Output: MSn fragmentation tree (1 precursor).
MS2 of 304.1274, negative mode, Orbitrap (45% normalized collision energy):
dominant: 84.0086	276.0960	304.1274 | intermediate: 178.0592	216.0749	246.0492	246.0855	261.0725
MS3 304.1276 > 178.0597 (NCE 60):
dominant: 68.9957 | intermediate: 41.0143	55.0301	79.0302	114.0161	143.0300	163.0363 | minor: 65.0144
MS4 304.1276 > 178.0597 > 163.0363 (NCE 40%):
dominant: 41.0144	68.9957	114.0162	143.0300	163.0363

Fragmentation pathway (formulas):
C13H17F3N3O2- -(C7H10O2)-> C6H7F3N3- -(CH3)-> C5H4F3N3-
ADDUCT: [M-H]-
FORMULA: C13H18F3N3O2
SMILES: COCC1(C(=O)Nc2c(C)c(C(F)(F)F)nn2C)CCC1
